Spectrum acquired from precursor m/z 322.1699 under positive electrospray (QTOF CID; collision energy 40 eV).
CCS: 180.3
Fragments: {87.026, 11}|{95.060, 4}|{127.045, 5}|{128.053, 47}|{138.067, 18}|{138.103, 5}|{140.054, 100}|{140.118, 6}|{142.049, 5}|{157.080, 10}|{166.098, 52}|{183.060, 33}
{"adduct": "[M+H]+", "formula": "C15H23N5OS", "smiles": "CCn1nc(C)c(NC(=O)NCCc2nc(C)c(C)s2)c1C", "name": "1-[2-(4,5-dimethyl-1,3-thiazol-2-yl)ethyl]-3-(1-ethyl-3,5-dimethyl-1H-pyrazol-4-yl)urea"}
